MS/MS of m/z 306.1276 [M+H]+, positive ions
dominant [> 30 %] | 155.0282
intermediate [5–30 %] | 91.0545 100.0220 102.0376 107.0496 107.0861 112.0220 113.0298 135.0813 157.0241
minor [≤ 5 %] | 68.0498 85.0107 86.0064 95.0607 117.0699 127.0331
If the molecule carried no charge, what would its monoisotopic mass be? 305.1198
Candidate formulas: C15H19N3O2S (+1.7 ppm), C13H24NO3PS (-3.7 ppm), C12H23ClF3NS (+3.7 ppm), C12H18ClF2N5 (-5.1 ppm), C9H22Cl2FN5O (+5.8 ppm); 39 CHNOPSFCl formulas within 10 ppm
Proposed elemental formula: C15H19N3O2S
Elemental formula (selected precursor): C15H20N3O2S+
Class-specific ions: 91.0545 = benzyl/tropylium
Structure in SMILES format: CCOc1ccccc1CNC(=O)NCc1scnc1C
Which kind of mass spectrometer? Bruker timsTOF Pro 2
Collision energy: 40 eV
CCS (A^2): 174.0
